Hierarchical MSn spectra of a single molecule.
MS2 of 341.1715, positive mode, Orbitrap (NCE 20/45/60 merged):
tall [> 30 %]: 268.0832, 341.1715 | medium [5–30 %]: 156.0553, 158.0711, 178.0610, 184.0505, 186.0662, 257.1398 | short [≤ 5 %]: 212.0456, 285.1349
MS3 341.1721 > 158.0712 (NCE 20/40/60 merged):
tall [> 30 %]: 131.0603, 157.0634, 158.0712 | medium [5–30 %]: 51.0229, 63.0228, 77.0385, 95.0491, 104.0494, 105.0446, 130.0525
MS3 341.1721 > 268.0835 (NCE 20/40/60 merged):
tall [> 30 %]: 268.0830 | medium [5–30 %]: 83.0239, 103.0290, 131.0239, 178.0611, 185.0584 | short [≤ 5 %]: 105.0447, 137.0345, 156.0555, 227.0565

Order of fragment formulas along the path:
C17H21N6O2+ -(C8H13N3O2)-> C9H8N3+
C17H21N6O2+ -(C4H11N)-> C13H10N5O2+
adduct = [M+H]+
formula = C17H20N6O2
name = N-BUTYL-5-METHYL-1-[4-(3-METHYL-1,2,4-OXADIAZOL-5-YL)PYRIDIN-2-YL]-1H-PYRAZOLE-4-CARBOXAMIDE
smiles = n1cc(C(=O)NCCCC)c(C)n1-c1cc(-c2nc(C)no2)ccn1
